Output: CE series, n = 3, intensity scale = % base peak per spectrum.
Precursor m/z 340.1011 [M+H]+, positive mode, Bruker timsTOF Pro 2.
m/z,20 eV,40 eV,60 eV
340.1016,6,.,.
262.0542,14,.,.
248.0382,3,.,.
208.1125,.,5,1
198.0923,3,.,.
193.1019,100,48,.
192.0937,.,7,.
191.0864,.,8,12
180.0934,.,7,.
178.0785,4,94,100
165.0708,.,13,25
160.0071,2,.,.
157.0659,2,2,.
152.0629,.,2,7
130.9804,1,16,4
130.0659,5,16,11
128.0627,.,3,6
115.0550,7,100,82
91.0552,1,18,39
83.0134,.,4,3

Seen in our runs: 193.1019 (C15H13+) tops the low-energy scan, 178.0785 (C14H10+) tops the high-energy scan.
Key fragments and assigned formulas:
262.0542 C13H12NO3S+, 193.1019 C15H13+, 191.0864 C15H11+, 178.0785 C14H10+, 165.0708 C13H9+, 130.9804 C4H3O3S+, 130.0659 C9H8N+, 115.0550 C9H7+
Identify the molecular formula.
C19H17NO3S
Inferred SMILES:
O=S(=O)(c1ccco1)N1Cc2ccccc2C(c2ccccc2)C1
Can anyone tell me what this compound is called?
2-(furan-2-sulfonyl)-4-phenyl-1,2,3,4-tetrahydroisoquinoline
